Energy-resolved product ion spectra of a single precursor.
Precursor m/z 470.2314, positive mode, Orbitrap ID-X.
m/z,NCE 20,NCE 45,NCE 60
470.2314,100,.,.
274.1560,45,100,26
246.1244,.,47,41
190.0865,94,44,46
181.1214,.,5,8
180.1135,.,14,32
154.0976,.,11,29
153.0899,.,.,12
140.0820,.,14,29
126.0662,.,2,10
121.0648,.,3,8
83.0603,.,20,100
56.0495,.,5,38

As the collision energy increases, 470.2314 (C25H33ClN5O2+) gives way to 83.0603 (C4H7N2+) as the dominant ion.
How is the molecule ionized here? [M+H]+. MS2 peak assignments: 246.1244 C13H16N3O2+; 180.1135 C9H14N3O+; 154.0976 C7H12N3O+; 140.0820 C6H10N3O+; 126.0662 C5H8N3O+; 83.0603 C4H7N2+; 56.0495 C3H6N+. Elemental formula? C25H32ClN5O2. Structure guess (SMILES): CCc1nn(CCCN2CCN(c3cccc(Cl)c3)CC2)c(=O)n1CCOc1ccccc1. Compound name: nefazodone.
